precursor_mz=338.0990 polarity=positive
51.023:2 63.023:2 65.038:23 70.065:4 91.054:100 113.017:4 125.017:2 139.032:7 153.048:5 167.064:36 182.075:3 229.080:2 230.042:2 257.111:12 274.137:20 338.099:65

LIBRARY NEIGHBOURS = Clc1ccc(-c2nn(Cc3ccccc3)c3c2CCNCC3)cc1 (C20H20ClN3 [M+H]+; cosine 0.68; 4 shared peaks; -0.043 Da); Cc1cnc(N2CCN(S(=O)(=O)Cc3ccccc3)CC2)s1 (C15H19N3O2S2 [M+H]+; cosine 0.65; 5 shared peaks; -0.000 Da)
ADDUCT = [M+H]+
FORMULA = C15H19N3O2S2
FRAGMENTS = 167.064 C8H11N2S+, 153.048 C7H9N2S+, 139.032 C6H7N2S+, 91.054 C7H7+, 65.038 C5H5+
DIAGNOSTIC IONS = 91.054 = benzyl/tropylium, 70.065 = pyrrolinium (proline/pyrrolidine immonium)
SMILES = O=S(=O)(Cc1ccccc1)NCC1CCCN1c1nccs1
INSTRUMENT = Orbitrap ID-X, MSn scans merged into one pseudo-MS2
COLLISION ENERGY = NCE 20/30/40/60 merged
